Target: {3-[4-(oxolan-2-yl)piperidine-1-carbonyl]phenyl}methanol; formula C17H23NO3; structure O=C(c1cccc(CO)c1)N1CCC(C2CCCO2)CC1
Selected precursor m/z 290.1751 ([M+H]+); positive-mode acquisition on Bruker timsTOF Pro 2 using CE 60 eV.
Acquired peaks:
mz,intensity
77.039,8
89.039,100
107.050,8
135.045,11
